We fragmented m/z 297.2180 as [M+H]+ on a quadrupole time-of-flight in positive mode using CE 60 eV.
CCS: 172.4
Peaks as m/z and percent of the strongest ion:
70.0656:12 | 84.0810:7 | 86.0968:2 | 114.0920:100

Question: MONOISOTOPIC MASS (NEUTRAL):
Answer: 296.2100
Question: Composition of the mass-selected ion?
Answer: C16H29N2O3+
Question: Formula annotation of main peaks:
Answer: 114.0920 C6H12NO+; 84.0810 C5H10N+; 70.0656 C4H8N+
Question: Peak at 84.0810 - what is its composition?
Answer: C5H10N+
Question: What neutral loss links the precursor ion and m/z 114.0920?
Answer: C10H17NO2
Question: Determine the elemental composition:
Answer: C16H28N2O3
Question: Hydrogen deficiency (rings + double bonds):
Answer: 4
Question: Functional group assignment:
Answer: amide; tertiary amine; morpholine
Question: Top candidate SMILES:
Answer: CC(C(=O)N1CCOC2(CCCCC2)C1)N1CCOCC1
